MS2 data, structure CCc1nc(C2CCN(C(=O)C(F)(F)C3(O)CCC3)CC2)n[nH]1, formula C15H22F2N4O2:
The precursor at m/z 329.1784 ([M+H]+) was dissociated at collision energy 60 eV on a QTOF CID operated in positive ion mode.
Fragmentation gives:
strong (>30%): 92.051 124.088 136.088 148.088 149.094 164.119
medium (5-30%): 80.050 81.046 82.066 83.030 98.072 108.057 109.077 110.072 111.080 135.080 138.103 146.098 150.103 162.103
